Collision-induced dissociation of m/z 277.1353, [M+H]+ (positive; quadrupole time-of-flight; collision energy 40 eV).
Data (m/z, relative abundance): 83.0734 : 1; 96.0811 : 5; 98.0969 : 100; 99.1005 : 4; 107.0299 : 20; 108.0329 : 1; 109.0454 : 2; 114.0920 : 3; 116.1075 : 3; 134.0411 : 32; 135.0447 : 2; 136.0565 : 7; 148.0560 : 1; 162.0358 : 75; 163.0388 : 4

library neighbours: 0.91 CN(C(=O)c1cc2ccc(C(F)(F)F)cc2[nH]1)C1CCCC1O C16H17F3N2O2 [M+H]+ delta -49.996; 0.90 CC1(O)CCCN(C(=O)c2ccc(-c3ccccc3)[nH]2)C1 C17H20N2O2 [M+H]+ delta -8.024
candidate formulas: C10H20F4N2S (-1.1 ppm), C6H19F2N6O2P (+1.8 ppm), C15H17FN2O2 (+2.2 ppm), C13H22FO3P (-3.8 ppm), C9H19F3N2O4 (-6.0 ppm); 19 CHNOPSFCl formulas within 10 ppm
formula: C15H17FN2O2
fragments: 162.0358 C9H5FNO+, 136.0565 C8H7FN+, 134.0411 C8H5FN+, 98.0969 C6H12N+, 96.0811 C6H10N+
groups: amide; alcohol; benzene ring; indole; aryl fluoride
smiles: CN(C(=O)c1cc2c(F)cccc2[nH]1)C1CCCC1O
